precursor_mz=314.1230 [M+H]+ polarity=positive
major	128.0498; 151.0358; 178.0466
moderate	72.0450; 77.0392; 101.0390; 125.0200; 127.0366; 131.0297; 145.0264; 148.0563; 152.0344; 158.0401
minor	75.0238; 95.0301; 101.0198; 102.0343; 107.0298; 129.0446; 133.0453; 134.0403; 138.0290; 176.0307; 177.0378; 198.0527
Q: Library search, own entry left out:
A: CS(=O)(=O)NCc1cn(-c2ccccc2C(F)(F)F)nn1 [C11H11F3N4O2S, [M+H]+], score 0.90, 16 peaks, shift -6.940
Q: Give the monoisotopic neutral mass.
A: 313.1150
Q: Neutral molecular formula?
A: C13H14F3N5O
Q: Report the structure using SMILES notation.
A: CN(C)C(=O)NCc1cn(-c2ccccc2C(F)(F)F)nn1
Q: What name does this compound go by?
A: 3,3-dimethyl-1-({1-[2-(trifluoromethyl)phenyl]-1H-1,2,3-triazol-4-yl}methyl)urea
Q: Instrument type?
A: Bruker timsTOF Pro 2
Q: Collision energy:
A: 60 eV
Q: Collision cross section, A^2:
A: 166.2
